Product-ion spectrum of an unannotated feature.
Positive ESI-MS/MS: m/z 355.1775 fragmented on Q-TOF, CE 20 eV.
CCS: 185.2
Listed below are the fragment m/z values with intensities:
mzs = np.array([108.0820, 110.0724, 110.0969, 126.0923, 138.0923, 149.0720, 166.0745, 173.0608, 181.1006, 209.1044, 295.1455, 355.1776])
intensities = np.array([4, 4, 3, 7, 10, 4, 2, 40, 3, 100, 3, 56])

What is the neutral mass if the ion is [M+H]+? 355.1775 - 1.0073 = 354.1702 Da.
Even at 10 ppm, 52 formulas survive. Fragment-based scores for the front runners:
C16H23FN4O4 -0.3 ppm, 100%
C12H22N10OS +1.0 ppm, 100%
C17H27N2O4P -1.8 ppm, 100%
C19H22N4O3 +2.9 ppm, 98%
Equal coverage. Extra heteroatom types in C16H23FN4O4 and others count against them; C19H22N4O3 stands (+2.9 ppm, RDBE 11).
Main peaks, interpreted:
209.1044 C9H13N4O2+, loss of C10H10O
173.0608 C11H9O2+, loss of C8H14N4O
149.0720 C8H9N2O+, loss of C11H14N2O2
110.0724 C5H8N3+, loss of C14H15NO3
This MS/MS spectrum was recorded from CCc1c(C(=O)N2CC(OC)C(c3cn(C)nn3)C2)oc2ccccc12, which has the formula C19H22N4O3.
